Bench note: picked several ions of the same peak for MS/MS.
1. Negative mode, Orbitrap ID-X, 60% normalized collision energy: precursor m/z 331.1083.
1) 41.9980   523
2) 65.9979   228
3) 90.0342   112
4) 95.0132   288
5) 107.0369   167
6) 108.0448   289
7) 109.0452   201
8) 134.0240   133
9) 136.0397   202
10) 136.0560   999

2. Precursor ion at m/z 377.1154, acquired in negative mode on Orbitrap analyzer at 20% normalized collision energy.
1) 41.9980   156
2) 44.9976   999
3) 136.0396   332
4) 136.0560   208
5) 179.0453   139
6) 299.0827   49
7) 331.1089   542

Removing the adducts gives 332.1156 from 331.1083 as [M-H]-, 332.1172 from 377.1154 as [M+HCOO]-.
Based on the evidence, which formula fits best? C17H17FN2O4
Determine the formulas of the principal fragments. from the [M-H]- precursor, 136.0560 C8H7FN-; 136.0397 C7H6NO2-; 109.0452 C7H6F-; 108.0448 C6H6NO-; 41.9980 CNO-
Elucidated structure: COC(CNC(=O)Nc1ccc2c(c1)OCO2)c1cccc(F)c1
